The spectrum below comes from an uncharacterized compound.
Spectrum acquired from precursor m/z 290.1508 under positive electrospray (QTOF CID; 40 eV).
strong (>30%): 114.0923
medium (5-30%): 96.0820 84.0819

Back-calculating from [M+H]+, 290.1508 - 1.0073 yields a neutral mass of 289.1435 Da.
Mass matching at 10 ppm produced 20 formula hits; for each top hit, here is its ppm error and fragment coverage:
C8H19N9OS +0.7 ppm, 100%
C12H20FN3O4 -0.9 ppm, 100%
C15H19N3O3 +3.1 ppm, 100%
Fragment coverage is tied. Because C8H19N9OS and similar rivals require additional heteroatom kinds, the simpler C15H19N3O3 is chosen (+3.1 ppm; RDBE 8).
The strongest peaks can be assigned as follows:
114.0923 C6H12NO+, loss of C9H8N2O2
96.0820 C6H10N+, loss of C9H10N2O3
84.0819 C5H10N+, loss of C10H10N2O3; tetrahydropyridinium (piperidine type)
Pretty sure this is N1(CC(=O)N2CC(=O)Nc3ccccc32)CCCC(O)C1 - formula checks out as C15H19N3O3.
